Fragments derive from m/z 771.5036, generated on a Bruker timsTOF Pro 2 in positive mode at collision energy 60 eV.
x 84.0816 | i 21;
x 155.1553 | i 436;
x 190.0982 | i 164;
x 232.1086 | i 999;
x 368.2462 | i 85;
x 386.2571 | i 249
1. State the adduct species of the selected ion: [2M+H]+
2. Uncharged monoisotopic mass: 385.2478
3. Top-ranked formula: C21H31N5O2
4. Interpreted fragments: 386.2571 C21H32N5O2+, 368.2462 C21H30N5O+, 232.1086 C12H14N3O2+, 190.0982 C10H12N3O+, 155.1553 C9H19N2+
5. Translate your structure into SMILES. Cc1nn(C)c2[nH]c(=O)c(CCC(=O)N3CCC(CN4CCCC4)C3)c(C)c12
